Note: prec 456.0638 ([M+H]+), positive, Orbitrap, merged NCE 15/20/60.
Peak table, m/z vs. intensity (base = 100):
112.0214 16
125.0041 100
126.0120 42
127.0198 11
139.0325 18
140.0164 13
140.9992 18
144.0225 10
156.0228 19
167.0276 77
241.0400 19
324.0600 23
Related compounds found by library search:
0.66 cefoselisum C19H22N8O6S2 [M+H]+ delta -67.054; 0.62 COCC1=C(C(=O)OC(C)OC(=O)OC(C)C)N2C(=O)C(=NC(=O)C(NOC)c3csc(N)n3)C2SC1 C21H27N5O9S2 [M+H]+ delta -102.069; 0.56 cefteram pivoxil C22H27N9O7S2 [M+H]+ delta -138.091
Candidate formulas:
C16H17N5O7S2 (-0.9 ppm), C22H10ClF4N5 (+1.0 ppm), C19H12Cl2FN9 (-2.5 ppm), C14H16F3N5O5S2 (+4.5 ppm); 178 CHNOPSFCl formulas within 5 ppm
Elemental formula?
C16H17N5O7S2
Assign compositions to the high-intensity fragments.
167.0276 C7H7N2OS+, 156.0228 C5H6N3OS+, 140.9992 C4H3N3OS+, 126.0120 C4H4N3S+, 125.0041 C4H3N3S+
What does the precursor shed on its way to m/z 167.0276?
C9H11N3O6S
Anyone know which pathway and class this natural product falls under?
Amino acids and Peptides > β-lactams
Structure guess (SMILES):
CON=C(C(=O)NC1C(=O)N2C(C(=O)O)=C(COC(C)=O)CSC12)c1csc(N)n1
Chemical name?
cefotaxime
What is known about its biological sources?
Melodinus khasianus, Melodinus cochinchinensis
